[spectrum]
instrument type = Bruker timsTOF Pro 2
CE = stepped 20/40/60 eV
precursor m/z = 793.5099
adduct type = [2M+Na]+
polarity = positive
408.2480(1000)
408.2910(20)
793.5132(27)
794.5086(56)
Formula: C20H31N7O
Precursor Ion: C40H62N14NaO2+
Fragments: 408.2480 C20H31N7NaO+
